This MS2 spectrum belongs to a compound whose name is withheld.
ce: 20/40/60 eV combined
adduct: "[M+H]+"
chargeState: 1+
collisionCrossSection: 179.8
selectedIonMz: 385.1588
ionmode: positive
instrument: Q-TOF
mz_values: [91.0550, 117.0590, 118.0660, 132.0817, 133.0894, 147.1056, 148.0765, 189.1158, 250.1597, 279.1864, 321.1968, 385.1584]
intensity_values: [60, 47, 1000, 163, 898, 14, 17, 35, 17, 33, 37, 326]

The [M+H]+ assignment implies a neutral mass of 385.1588 - 1.0073 = 384.1515 Da.
Mass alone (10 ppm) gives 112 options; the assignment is C21H24N2O3S, error +2.0 ppm, RDBE 11.
Formulas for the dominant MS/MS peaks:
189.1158 C12H15NO+, loss of C9H10NO2S
133.0894 C9H11N+, loss of C12H14NO3S
132.0817 C9H10N+, loss of C12H15NO3S
118.0660 C8H8N+, loss of C13H17NO3S
91.0550 C7H7+, loss of C14H18N2O3S; benzyl/tropylium
Solution: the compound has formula C21H24N2O3S and SMILES CC(=O)N1CCc2ccc(S(=O)(=O)N3c4ccccc4CC3C)cc2CC1.
